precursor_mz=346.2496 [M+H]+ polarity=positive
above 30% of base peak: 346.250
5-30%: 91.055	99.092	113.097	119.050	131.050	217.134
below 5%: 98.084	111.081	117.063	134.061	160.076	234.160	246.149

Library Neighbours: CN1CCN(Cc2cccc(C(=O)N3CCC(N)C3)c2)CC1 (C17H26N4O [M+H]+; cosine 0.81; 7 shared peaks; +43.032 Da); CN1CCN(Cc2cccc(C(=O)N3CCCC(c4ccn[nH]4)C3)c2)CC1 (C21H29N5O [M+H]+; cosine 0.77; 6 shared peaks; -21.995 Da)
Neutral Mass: 345.2416
Formula: C20H31N3O2
Groups: amide; tertiary amine; benzene ring; piperazine
Smiles: CN1CCN(Cc2cccc(C(=O)NC3CCCOC3(C)C)c2)CC1
Instrument: Bruker timsTOF Pro 2
Collision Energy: stepped 20/40/60 eV
Ccs: 196.8
